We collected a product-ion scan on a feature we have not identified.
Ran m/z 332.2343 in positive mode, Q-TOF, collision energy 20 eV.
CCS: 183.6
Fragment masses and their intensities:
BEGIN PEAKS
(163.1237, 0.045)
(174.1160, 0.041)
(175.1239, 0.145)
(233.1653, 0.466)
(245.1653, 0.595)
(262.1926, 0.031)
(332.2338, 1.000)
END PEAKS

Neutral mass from [M+H]+: 332.2343 - 1.0073 = 331.2270 Da.
Candidates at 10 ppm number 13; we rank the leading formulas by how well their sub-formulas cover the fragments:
C19H29N3O2 +3.2 ppm, 100%
C17H34NO3P -1.8 ppm, 97%
C12H26FN9O +7.8 ppm, 89%
Looks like C19H29N3O2 is the answer: fragments fit, +3.2 ppm, RDBE 7.
Assign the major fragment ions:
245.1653 C15H21N2O+, loss of C4H9NO
233.1653 C14H21N2O+, loss of C5H9NO
175.1239 C11H15N2+, loss of C8H15NO2
174.1160 C11H14N2+, loss of C8H16NO2
163.1237 C10H15N2+, loss of C9H15NO2
Conclusion: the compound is CC(C)C(=O)NCc1ccccc1N1CCN(C(=O)C(C)C)CC1, formula C19H29N3O2.
